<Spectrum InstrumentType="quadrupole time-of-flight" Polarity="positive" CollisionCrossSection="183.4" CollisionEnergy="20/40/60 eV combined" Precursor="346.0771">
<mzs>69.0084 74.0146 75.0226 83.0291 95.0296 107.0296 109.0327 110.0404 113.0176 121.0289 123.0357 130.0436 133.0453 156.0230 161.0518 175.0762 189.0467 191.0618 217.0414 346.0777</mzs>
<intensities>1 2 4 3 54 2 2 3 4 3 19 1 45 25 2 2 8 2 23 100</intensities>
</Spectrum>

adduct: [M+H]+
formula: C15H12FN5O2S
fragments: 217.0414 C11H6FN2O2+; 156.0230 C5H6N3OS+; 95.0296 C6H4F+
smiles: CCc1nnc(NC(=O)c2ccc(=O)n(-c3ccc(F)cc3)n2)s1
name: N-(5-ethyl-1,3,4-thiadiazol-2-yl)-1-(4-fluorophenyl)-6-oxo-1,6-dihydropyridazine-3-carboxamide
